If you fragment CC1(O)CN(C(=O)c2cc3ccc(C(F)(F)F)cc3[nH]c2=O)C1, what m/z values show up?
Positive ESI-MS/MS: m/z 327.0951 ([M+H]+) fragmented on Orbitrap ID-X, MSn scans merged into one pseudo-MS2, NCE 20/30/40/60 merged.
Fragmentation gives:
258.037:100 184.037:83 327.095:39 164.031:19 196.037:15 157.026:13 240.027:12 134.040:9
